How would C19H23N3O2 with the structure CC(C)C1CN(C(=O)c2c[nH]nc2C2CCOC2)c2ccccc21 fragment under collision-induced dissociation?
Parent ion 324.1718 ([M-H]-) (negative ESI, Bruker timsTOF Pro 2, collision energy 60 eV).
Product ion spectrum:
[
116.051 (100) "C8H6N-"
121.040 (25) "C6H5N2O-"
135.055 (13) "C7H7N2O-"
136.028 (3) "C6H4N2O2-"
144.082 (16) "C10H10N-"
158.098 (87) "C11H12N-"
160.113 (12) "C11H14N-"
]
Collision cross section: 183.9
